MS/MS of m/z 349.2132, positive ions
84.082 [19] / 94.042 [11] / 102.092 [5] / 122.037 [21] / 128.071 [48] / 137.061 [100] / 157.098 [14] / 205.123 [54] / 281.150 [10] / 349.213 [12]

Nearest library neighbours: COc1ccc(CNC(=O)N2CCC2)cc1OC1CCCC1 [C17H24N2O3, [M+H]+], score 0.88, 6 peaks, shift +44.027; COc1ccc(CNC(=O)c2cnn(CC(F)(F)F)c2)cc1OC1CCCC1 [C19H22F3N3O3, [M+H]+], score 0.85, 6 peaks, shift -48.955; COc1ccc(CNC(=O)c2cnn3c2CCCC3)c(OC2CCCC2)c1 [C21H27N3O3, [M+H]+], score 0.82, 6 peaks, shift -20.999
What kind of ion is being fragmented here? [M+H]+
Molecular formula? C19H28N2O4
Note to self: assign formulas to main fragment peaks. 205.123 C13H17O2+; 137.061 C8H9O2+; 128.071 C6H10NO2+
Structurally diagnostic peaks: 84.082 = tetrahydropyridinium (piperidine type)
Which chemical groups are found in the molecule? alcohol; methoxy; urea; benzene ring; piperidine
Tentative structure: COc1ccc(CNC(=O)N2CCCC(O)C2)cc1OC1CCCC1
Instrument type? Bruker timsTOF Pro 2
CE: 20/40/60 eV combined
Collision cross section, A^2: 189.5
